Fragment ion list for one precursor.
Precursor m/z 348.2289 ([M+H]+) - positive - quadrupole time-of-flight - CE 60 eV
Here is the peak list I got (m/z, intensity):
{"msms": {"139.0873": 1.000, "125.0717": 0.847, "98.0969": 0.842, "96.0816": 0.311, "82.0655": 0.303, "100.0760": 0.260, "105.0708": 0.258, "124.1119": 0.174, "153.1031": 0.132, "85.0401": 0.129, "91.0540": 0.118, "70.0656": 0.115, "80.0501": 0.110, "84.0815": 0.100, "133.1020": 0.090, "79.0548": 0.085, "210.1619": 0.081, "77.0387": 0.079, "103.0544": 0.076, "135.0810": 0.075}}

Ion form [M+H]+; neutral M computed as 348.2289 - 1.0073 = 347.2216.
Accurate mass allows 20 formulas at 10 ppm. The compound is C19H29N3O3 (+2.1 ppm, 7 rings plus double bonds).
Key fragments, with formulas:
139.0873 C7H11N2O+, loss of C12H19NO2
125.0717 C6H9N2O+, loss of C13H21NO2
105.0708 C8H9+, loss of C11H21N3O3
100.0760 C5H10NO+, loss of C14H20N2O2
98.0969 C6H12N+, loss of C13H18N2O3
96.0816 C6H10N+, loss of C13H20N2O3
82.0655 C5H8N+, loss of C14H22N2O3
Each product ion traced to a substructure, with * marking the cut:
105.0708 *c1ccc(C)cc1C
98.0969 *CN1CCC(*)CC1
96.0816 *CN1CCC(*)CC1
82.0655 *C1CCN(*)CC1
Hit: 1-{1-[3-(2,4-dimethylphenoxy)-2-hydroxypropyl]piperidin-4-yl}imidazolidin-2-one, C19H29N3O3, c1c(C)ccc(OCC(O)CN2CCC(N3CCNC3=O)CC2)c1C
